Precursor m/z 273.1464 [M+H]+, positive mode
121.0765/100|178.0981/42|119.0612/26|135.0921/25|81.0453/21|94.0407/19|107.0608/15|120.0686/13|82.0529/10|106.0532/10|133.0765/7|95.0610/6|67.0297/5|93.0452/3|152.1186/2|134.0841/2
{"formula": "C13H16N6O", "fragments": "178.0981 C9H12N3O+, 135.0921 C8H11N2+, 121.0765 C7H9N2+, 120.0686 C7H8N2+, 119.0612 C7H7N2+, 107.0608 C6H7N2+, 94.0407 C4H4N3+, 81.0453 C4H5N2+", "smiles": "Nc1nccnc1C(=O)NCC1CCn2ccnc2C1", "instrument": "Bruker timsTOF Pro 2", "collision_energy": "60 eV", "ccs": "161.5"}
